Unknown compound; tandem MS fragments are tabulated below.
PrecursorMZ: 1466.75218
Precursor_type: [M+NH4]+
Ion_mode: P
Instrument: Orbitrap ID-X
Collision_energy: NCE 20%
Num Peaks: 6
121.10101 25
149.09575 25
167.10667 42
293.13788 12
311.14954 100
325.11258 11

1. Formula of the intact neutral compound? C70H112O31
2. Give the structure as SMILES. C=CC(C)(O)CCC=C(C)C(=O)OCC1OC(OC2CCC3(C)C(CCC4(C)C3CC=C3C5CC(C)(C)C(O)CC5(C(=O)O)CCC34C)C2(C)C)C(O)C(OC2OC(CO)C(O)C(OC3OC(CO)C(O)C(OC4OC(COC5OC(CO)C(O)C(O)C5O)C(O)C(O)C4O)C3O)C2O)C1O
